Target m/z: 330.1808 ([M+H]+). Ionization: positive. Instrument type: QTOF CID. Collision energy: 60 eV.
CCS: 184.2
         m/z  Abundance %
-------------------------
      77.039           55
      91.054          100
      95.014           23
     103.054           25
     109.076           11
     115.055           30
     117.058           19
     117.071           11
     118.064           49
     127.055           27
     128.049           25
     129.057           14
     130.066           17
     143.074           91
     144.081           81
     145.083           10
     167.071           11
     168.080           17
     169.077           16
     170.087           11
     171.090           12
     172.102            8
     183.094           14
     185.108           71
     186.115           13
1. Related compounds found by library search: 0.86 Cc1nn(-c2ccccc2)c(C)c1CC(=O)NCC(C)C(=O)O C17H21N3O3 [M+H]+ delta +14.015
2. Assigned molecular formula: C18H23N3O3
3. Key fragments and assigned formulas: 144.081 C10H10N+; 143.074 C10H9N+; 127.055 C10H7+; 117.071 C9H9+; 115.055 C9H7+; 103.054 C8H7+; 91.054 C7H7+; 77.039 C6H5+
4. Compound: 4-[(2-methoxyphenyl)methoxy]-1-(5-methyl-1H-pyrazole-4-carbonyl)piperidine
5. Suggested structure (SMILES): COc1ccccc1COC1CCN(C(=O)c2cn[nH]c2C)CC1
